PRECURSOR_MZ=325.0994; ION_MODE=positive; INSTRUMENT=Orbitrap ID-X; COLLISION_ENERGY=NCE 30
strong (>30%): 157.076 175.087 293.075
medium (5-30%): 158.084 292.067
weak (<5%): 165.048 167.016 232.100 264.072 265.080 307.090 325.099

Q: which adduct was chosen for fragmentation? [M+H]+. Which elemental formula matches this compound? C18H16N2O2S. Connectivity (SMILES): COC(=O)c1ccccc1SCc1nc2ccccc2nc1C. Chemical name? methyl 2-{[(3-methylquinoxalin-2-yl)methyl]sulfanyl}benzoate.
